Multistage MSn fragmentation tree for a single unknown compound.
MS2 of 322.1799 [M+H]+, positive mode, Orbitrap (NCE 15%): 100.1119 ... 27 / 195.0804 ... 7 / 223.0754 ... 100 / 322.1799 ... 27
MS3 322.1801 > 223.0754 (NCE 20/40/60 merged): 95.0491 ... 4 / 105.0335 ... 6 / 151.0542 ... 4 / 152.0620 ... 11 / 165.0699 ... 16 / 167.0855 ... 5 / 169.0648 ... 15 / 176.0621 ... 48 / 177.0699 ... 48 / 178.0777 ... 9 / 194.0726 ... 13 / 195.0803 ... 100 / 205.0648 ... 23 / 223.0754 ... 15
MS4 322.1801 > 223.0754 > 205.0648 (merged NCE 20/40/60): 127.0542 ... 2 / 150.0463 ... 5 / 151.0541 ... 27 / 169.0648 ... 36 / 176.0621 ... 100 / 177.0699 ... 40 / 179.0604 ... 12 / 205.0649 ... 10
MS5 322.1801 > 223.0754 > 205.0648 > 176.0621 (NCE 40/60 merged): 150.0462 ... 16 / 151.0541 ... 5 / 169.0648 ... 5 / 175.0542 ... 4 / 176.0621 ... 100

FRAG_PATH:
C21H24NO2+ -(C6H13N)-> C15H11O2+ -(H2O)-> C15H9O+ -(CHO)-> C14H8+
1. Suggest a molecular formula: C21H23NO2
2. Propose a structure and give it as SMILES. O=C1c2ccccc2C(O)(Cc2ccccc2)N1C1CCCCC1
